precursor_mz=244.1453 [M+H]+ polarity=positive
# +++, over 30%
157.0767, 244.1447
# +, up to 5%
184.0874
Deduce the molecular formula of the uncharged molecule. C14H17N3O. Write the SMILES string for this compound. c1ccccc1-c1cnn(CC(=O)NCCC)c1. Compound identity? 2-(4-phenyl-1H-pyrazol-1-yl)-N-propylacetamide. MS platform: Bruker timsTOF Pro 2. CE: 20 eV. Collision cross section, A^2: 161.2.
